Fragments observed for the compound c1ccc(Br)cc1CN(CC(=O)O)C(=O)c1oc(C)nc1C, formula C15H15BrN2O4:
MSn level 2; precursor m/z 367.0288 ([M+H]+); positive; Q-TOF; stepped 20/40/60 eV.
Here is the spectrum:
84.0453 94 C4H6NO+
89.0390 26 C7H5+
90.0469 54 C7H6+
96.0449 51 C5H6NO+
97.0529 61 C5H7NO+
98.0605 44 C5H8NO+
124.0398 85 C6H6NO2+
125.0713 39 C6H9N2O+
142.0503 49
153.0663 41 C7H9N2O2+
168.9653 417 C7H6Br+
367.0294 999 C15H16BrN2O4+
